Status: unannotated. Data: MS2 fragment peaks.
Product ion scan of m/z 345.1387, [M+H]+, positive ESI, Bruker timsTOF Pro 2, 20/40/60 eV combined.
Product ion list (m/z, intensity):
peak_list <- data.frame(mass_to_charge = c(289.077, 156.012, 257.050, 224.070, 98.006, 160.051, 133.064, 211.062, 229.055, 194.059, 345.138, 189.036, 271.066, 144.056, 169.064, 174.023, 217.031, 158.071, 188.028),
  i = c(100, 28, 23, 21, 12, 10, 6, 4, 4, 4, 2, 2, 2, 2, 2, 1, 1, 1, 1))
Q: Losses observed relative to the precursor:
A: C4H8 (butene) to 289.077
Q: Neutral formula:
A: C17H20N4O2S
Q: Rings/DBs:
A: 10
Q: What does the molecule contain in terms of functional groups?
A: amide, methoxy, benzene ring, imidazole, thiazole
Q: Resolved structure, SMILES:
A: COCc1nc(C(=O)Nc2nc3ccccc3n2C(C)(C)C)cs1
